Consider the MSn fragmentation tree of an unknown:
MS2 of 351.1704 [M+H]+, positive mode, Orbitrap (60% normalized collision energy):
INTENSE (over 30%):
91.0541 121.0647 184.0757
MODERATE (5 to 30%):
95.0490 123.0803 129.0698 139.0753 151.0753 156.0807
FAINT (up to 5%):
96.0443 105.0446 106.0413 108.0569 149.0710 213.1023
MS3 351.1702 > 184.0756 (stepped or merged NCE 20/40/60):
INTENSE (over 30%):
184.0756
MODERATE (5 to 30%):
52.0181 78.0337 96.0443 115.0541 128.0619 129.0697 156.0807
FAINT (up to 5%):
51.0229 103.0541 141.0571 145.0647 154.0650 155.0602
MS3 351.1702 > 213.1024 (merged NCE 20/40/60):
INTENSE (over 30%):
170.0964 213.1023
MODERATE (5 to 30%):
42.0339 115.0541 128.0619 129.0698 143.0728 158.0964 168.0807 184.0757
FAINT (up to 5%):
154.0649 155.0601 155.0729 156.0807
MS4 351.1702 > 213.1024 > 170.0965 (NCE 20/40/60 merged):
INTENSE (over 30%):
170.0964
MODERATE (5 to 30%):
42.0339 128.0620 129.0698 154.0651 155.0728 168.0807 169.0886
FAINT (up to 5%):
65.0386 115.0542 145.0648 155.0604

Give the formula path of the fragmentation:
C21H23N2O3+ -(C9H13NO2)-> C12H10NO+
C21H23N2O3+ -(C8H10O2)-> C13H13N2O+ -(CHNO)-> C12H12N+
FORMULA	C21H22N2O3
SMILES	COc1ccc(OC)c(CNC(=O)c2cc(-c3ccccc3)cn2C)c1
NAME	N-[(2,5-DIMETHOXYPHENYL)METHYL]-1-METHYL-4-PHENYL-1H-PYRROLE-2-CARBOXAMIDE
